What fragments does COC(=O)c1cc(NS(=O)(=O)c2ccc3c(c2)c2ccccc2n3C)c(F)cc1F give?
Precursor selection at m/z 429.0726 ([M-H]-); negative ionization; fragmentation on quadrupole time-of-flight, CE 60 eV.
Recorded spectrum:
- HIGH, above 30% of base peak: 107.018; 127.024; 186.038; 251.062; 271.068; 330.082
- MID, 5-30%: 290.067
CCS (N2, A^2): 199.6
